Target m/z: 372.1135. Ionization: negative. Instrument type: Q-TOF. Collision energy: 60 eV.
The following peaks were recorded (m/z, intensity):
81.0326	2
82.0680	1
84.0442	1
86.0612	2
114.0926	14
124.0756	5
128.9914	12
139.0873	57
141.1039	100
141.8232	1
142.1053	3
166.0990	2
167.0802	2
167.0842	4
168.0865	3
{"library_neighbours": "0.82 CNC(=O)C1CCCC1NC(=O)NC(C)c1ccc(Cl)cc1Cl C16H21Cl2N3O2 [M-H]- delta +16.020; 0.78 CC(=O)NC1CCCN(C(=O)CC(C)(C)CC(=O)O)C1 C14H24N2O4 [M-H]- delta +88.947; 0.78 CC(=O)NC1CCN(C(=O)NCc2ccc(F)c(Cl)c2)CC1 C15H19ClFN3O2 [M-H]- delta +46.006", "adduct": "[M+HCOO]-", "candidate_formulas": "C15H19ClFN3O2 (+1.0 ppm), C11H20F2N3O4P (-2.0 ppm), C13H23F2NO2S2 (+4.5 ppm); 45 CHNOPSFCl formulas within 10 ppm", "formula": "C15H19ClFN3O2", "fragments": "141.1039 C7H13N2O-; 139.0873 C7H11N2O-; 128.9914 C6H3ClF-; 124.0756 C7H10NO-; 114.0926 C6H12NO-", "rdbe": "7", "smiles": "c1(F)cc(Cl)ccc1CNC(=O)NC1CCCC1C(=O)NC"}
